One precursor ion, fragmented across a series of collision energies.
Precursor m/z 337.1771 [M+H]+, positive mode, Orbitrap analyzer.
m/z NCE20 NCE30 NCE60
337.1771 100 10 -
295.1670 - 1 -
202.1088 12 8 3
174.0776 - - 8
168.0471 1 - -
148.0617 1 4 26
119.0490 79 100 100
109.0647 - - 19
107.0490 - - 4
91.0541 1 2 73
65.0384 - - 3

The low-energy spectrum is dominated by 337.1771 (C18H21N6O+), the high-energy spectrum by 119.0490 (C8H7O+).
1. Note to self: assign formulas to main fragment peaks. 202.1088 C10H12N5+; 148.0617 C6H6N5+; 119.0490 C8H7O+; 91.0541 C7H7+
2. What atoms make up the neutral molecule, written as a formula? C18H20N6O
3. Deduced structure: Cc1ccccc1C(=O)NC1CCN(c2ncnc3nc[nH]c23)CC1
